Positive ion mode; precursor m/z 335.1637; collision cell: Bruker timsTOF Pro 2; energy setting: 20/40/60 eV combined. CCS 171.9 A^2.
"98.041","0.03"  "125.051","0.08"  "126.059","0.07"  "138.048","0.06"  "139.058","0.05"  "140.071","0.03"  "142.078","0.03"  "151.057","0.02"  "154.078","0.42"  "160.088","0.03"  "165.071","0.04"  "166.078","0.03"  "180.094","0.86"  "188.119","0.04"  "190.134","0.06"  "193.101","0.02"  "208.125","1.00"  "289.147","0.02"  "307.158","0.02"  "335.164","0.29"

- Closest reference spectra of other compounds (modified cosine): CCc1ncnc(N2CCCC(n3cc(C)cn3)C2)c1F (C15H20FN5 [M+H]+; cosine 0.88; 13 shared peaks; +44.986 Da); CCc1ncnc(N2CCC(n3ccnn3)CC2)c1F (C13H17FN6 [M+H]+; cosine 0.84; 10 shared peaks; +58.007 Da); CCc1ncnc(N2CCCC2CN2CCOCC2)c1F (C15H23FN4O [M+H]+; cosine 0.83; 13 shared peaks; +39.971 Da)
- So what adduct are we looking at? [M+H]+
- What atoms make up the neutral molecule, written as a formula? C15H19FN6O2
- Best-matching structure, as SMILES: CCc1ncnc(N2CCCC(n3cc(C(=O)OC)nn3)C2)c1F
